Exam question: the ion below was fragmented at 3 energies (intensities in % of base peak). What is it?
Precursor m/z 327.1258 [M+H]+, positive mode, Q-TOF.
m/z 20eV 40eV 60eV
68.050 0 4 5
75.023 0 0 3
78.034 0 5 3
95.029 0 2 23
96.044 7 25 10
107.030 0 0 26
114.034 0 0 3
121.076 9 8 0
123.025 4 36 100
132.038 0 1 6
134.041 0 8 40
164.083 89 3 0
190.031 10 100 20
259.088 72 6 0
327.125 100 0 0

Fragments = 259.088 C14H12FN2O2+; 190.031 C10H5FNO2+; 134.041 C8H5FN+; 96.044 C5H6NO+; 95.029 C6H4F+
Formula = C17H15FN4O2
Smiles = O=C(c1cc(-c2ccccc2F)on1)N1CCC(n2cccn2)C1
